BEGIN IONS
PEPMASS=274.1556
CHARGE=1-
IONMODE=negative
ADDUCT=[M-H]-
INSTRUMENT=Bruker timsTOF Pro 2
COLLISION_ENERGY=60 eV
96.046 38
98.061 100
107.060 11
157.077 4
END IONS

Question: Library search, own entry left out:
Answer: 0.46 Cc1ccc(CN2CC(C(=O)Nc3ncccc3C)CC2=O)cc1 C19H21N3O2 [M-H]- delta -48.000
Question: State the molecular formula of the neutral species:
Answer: C15H21N3O2
Question: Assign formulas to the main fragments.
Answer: 157.077 C10H9N2-, 107.060 C6H7N2-, 98.061 C5H8NO-, 96.046 C5H6NO-
Question: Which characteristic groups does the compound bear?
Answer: amide, lactam, pyridine
Question: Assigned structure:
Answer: Cc1ncccc1NC(=O)CC(C)N1CCCCC1=O
